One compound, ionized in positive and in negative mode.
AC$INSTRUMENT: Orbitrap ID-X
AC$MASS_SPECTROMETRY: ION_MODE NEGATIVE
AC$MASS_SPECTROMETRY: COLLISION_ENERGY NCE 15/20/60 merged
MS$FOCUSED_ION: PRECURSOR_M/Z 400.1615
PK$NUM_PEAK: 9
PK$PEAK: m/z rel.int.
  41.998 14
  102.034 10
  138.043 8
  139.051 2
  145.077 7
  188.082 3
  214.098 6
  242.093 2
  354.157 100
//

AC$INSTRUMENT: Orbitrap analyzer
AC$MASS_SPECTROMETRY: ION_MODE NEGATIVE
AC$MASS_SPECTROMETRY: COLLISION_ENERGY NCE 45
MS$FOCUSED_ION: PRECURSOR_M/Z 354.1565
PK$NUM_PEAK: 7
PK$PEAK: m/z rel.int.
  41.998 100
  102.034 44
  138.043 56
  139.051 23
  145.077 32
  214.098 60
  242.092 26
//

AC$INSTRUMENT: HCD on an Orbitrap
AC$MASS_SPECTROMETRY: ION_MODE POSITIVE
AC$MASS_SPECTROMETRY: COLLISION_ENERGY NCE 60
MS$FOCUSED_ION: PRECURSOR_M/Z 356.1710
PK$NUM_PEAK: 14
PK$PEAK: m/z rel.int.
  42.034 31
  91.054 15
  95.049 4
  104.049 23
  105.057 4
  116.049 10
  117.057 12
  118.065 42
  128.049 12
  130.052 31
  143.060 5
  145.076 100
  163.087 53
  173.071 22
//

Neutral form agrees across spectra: 355.1633 from 400.1615 as [M+HCOO]-; 355.1638 from 354.1565 as [M-H]-; 355.1637 from 356.1710 as [M+H]+.
{"formula": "C18H21N5O3", "fragments": "from the [M-H]- precursor, 214.098 C12H12N3O-, 145.077 C9H9N2-, 139.051 C6H7N2O2-, 102.034 C7H4N-, 41.998 CNO-", "smiles": "CN1C(=O)NC2(CCN(C(=O)c3cc(C#N)cc(N(C)C)c3)CC2)C1=O"}
